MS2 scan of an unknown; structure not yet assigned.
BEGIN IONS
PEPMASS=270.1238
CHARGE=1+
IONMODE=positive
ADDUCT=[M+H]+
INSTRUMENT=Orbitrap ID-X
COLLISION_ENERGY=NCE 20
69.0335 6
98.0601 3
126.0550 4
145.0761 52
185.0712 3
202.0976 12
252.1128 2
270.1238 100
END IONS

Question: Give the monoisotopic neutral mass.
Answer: 269.1164
Question: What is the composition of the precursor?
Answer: C15H16N3O2+
Question: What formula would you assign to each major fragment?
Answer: 202.0976 C11H12N3O+; 145.0761 C9H9N2+; 126.0550 C6H8NO2+; 98.0601 C5H8NO+; 69.0335 C4H5O+
Question: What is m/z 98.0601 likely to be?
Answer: C5H8NO+
Question: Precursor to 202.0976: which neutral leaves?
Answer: C4H4O
Question: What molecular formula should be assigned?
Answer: C15H15N3O2
Question: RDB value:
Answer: 10
Question: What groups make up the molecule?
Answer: amide; benzene ring; pyridine
Question: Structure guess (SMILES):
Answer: O=C(CNC(=O)C1CC1)Nc1cccc2ncccc12
